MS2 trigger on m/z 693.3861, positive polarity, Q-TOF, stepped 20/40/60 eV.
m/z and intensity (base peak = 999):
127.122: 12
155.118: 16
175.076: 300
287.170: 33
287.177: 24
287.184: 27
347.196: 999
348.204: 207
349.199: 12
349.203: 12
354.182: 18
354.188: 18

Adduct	[2M+H]+
Formula	C19H26N2O4
Smiles	CC(CC(=O)O)N1CCN(C(=O)c2cccc3c2OCC3(C)C)CC1
Name	3-[4-(3,3-dimethyl-2,3-dihydro-1-benzofuran-7-carbonyl)piperazin-1-yl]butanoic acid
